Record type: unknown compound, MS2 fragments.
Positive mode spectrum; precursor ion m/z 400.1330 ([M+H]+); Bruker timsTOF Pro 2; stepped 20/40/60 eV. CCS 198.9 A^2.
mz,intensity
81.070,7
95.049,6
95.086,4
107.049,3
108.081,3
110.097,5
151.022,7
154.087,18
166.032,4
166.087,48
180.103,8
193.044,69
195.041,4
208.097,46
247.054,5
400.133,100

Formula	C20H21N3O4S
Smiles	O=C(CCN1C(=O)C2CCCCC2C1=O)Nc1nc(-c2ccc(O)cc2)cs1
Name	3-(1,3-dioxo-octahydro-1H-isoindol-2-yl)-N-[4-(4-hydroxyphenyl)-1,3-thiazol-2-yl]propanamide
